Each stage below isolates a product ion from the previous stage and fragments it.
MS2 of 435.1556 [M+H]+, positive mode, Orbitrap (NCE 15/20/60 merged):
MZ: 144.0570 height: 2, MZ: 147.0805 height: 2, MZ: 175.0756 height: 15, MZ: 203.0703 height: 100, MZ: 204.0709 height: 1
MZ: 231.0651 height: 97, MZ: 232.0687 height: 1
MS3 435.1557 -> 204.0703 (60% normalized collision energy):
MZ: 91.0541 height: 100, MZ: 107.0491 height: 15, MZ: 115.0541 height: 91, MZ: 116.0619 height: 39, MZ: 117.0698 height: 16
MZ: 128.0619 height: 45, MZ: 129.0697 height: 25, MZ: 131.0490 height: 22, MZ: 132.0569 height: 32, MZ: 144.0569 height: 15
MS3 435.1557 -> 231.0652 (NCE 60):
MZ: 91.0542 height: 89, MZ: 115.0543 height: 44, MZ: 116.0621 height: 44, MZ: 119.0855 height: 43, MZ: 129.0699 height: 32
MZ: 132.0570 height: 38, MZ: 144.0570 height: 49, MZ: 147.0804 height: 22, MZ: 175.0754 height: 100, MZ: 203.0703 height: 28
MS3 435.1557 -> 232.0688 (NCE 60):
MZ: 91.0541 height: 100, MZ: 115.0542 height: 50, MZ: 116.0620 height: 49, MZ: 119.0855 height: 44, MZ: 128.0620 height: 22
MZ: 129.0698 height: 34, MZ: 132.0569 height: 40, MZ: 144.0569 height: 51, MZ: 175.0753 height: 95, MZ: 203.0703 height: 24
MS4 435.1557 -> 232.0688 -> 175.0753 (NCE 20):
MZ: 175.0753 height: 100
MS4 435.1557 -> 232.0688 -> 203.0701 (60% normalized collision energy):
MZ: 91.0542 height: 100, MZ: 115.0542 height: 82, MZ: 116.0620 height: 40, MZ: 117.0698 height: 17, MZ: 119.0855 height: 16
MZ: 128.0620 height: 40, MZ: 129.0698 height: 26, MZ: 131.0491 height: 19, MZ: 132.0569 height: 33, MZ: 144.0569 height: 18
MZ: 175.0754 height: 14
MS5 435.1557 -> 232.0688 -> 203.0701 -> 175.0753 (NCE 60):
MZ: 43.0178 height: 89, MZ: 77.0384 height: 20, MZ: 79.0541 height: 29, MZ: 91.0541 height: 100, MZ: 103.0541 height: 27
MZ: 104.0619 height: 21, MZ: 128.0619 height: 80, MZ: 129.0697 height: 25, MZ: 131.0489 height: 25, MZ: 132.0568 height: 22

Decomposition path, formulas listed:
C24H23N2O6+ -(C11H12N2O2)-> C13H11O4+
{"formula": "C24H22N2O6", "class": "Organic acids and derivatives / Carboxylic acids and derivatives", "smiles": "Cc1cc(O)c2c(C)c(CC(=O)NC(Cc3c[nH]c4ccccc34)C(=O)O)c(=O)oc2c1", "name": "(2S)-2-[2-(5-hydroxy-4,7-dimethyl-2-oxo-2H-chromen-3-yl)acetamido]-3-(1H-indol-3-yl)propanoic acid"}
